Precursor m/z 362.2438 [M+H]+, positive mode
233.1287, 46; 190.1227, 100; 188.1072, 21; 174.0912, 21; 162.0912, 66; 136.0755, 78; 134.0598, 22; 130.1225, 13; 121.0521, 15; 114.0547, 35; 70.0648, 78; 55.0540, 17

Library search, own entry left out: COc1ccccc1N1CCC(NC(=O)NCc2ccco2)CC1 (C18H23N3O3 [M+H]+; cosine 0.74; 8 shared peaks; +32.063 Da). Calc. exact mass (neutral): 361.2365. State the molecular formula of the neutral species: C20H31N3O3. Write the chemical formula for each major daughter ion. 233.1287 C13H17N2O2+, 190.1227 C12H16NO+, 174.0912 C11H12NO+, 162.0912 C10H12NO+, 136.0755 C8H10NO+, 134.0598 C8H8NO+, 114.0547 C5H8NO2+, 70.0648 C4H8N+. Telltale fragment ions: 70.0648 = pyrrolinium (proline/pyrrolidine immonium). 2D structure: COc1ccccc1N1CCC(NC(=O)N2CCCC2CC(C)O)CC1. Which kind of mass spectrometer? Orbitrap ID-X. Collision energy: NCE 60.
